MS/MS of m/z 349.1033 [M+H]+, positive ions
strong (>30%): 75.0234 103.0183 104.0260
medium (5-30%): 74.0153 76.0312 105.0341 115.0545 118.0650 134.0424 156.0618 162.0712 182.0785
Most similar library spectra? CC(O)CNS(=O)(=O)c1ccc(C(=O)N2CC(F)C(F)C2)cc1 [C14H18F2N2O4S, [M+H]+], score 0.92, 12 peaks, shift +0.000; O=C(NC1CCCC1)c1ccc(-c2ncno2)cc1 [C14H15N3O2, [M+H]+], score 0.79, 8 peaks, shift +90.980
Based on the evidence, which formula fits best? C14H18F2N2O4S
Which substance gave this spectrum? 4-[(3R,4S)-3,4-difluoropyrrolidine-1-carbonyl]-N-(1-hydroxypropan-2-yl)benzene-1-sulfonamide
Tentative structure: CC(CO)NS(=O)(=O)c1ccc(C(=O)N2CC(F)C(F)C2)cc1
MS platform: Bruker timsTOF Pro 2
Which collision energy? 60 eV
Collision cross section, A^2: 183.2
